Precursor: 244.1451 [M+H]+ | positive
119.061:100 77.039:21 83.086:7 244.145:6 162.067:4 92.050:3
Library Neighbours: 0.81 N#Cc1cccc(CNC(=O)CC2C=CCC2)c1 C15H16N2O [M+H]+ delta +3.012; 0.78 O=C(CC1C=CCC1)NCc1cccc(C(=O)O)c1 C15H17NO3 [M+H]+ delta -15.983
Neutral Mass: 243.1372
Candidate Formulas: C6H19ClFN7 (+1.5 ppm), C14H17N3O (+2.7 ppm), C12H22NO2P (-4.1 ppm), C13H22ClNO (-4.8 ppm), C7H14FN9 (+9.1 ppm); 8 CHNOPSFCl formulas within 10 ppm
Formula: C14H17N3O
Diagnostic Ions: 77.039 = phenyl
Smiles: c1ccc(-c2noc(NC3CCCCC3)n2)cc1
Name: N-cyclohexyl-3-phenyl-1,2,4-oxadiazol-5-amine
Instrument: Bruker timsTOF Pro 2
Collision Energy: stepped 20/40/60 eV
Ccs: 160.5
